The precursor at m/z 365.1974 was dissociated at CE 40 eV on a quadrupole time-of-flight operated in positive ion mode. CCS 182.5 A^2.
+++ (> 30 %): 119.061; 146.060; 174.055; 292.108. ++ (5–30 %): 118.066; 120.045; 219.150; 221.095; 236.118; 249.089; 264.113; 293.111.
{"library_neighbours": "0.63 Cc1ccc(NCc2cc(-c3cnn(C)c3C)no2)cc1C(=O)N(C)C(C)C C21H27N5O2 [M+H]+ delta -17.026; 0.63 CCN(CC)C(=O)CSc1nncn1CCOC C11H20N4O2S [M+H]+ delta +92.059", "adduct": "[M+H]+", "neutral_mass": "364.1899", "formula": "C21H24N4O2", "smiles": "CCN(CC)C(=O)c1cccc(NC(=O)C(C)n2cnc3ccccc32)c1"}
